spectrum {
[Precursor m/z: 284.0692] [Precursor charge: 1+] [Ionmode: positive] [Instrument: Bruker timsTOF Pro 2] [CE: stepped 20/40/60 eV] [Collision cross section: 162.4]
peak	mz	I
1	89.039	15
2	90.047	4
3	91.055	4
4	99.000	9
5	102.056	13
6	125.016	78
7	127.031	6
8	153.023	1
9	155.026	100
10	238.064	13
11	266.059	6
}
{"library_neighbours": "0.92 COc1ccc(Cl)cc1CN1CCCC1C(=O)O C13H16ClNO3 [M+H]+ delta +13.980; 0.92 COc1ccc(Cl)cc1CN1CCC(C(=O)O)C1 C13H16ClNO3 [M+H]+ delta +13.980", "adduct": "[M+H]+", "neutral_mass": "283.0611", "candidate_formulas": "C13H14ClNO4 (+2.8 ppm), C8H14ClF4NO3 (+7.4 ppm), C10H18ClNO4S (-9.1 ppm), C7H12F2N5O3P (-9.4 ppm); 39 CHNOPSFCl formulas within 10 ppm", "formula": "C13H14ClNO4", "fragments": "266.059 C13H13ClNO3+; 238.064 C12H13ClNO2+; 155.026 C8H8ClO+; 127.031 C7H8Cl+; 125.016 C7H6Cl+; 102.056 C4H8NO2+; 99.000 C5H4Cl+; 89.039 C7H5+", "smiles": "COc1ccc(Cl)cc1CC(=O)NC1(C(=O)O)CC1"}
